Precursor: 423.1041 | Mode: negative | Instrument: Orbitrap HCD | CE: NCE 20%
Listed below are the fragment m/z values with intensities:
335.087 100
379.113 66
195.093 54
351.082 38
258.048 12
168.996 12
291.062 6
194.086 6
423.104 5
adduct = [M-H]-
formula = C19H21FN2O6S
smiles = CCOc1ccc(S(=O)(=O)Nc2cc(F)cc(N3CCOCC3)c2)cc1C(=O)O
